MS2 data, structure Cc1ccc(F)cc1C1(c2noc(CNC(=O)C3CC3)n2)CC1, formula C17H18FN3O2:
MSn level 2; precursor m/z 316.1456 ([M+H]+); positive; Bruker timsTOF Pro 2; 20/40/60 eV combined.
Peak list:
strong (>30%): 191.0987
medium (5-30%): 98.0612 109.0457 126.0559 149.0723 164.0861 176.0757 316.1468
